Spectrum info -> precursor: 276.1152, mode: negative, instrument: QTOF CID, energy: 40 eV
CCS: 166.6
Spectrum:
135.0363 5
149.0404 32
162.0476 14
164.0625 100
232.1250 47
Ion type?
[M-H]-
Composition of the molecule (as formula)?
C14H16FN3O2
2D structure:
Cn1c(N2CCCC(C(=O)O)C2)nc2c(F)cccc21
